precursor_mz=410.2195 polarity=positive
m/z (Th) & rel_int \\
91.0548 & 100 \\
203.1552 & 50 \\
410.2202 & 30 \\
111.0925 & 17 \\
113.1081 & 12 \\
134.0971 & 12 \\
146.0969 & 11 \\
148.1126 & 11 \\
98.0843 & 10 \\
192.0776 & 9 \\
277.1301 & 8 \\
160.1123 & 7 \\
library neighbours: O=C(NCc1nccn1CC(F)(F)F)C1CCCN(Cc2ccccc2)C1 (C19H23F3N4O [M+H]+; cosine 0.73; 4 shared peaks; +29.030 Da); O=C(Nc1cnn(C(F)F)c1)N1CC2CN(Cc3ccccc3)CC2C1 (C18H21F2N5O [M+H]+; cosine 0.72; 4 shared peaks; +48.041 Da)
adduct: [M+H]+
formula: C22H27N5O3
groups: amide, tertiary amine, benzene ring
smiles: NC(=O)c1cc(NC(=O)CN2CCCN(Cc3ccccc3)CC2)cc(C(N)=O)c1
instrument: Bruker timsTOF Pro 2
collision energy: 40 eV
ccs: 202.3
